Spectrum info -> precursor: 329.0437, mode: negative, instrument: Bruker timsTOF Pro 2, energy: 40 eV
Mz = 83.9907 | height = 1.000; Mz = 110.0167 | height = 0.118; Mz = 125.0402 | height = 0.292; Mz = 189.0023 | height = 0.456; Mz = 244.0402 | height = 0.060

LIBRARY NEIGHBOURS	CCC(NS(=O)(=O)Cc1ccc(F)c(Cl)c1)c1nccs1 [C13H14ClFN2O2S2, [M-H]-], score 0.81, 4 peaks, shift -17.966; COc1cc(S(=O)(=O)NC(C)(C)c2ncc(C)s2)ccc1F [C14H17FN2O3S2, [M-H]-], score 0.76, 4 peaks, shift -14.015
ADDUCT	[M-H]-
FORMULA	C13H15FN2O3S2
FRAGMENTS	189.0023 C7H6FO3S-; 83.9907 C3H2NS-
GROUPS	methoxy, sulfonamide, benzene ring, thiazole, aryl fluoride
SMILES	CCC(NS(=O)(=O)c1ccc(F)c(OC)c1)c1nccs1
